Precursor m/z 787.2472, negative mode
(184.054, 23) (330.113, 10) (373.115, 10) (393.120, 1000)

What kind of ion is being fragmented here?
[2M-H]-
What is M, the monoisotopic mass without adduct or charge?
394.1275
From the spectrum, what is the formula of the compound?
C18H20F2N4O2S
Instrument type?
Bruker timsTOF Pro 2
Energy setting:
20 eV
Collision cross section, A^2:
289.2
